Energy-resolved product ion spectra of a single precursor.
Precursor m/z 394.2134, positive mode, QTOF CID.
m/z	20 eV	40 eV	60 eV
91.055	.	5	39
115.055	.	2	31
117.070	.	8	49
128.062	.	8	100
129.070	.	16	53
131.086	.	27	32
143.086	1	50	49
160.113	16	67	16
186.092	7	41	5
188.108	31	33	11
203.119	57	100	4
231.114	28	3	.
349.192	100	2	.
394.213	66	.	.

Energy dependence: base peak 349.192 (C22H25N2O2+) at low CE -> 128.062 (C10H8+) at high CE.
1. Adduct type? [M+H]+
2. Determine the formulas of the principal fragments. 349.192 C22H25N2O2+; 231.114 C13H15N2O2+; 203.119 C12H15N2O+; 188.108 C12H14NO+; 186.092 C12H12NO+; 160.113 C11H14N+; 143.086 C11H11+; 131.086 C10H11+
3. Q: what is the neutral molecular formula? C23H27N3O3
4. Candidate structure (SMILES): NC(=O)C1(c2ccccc2)CCN(C(=O)NCC2CCOc3ccccc32)CC1
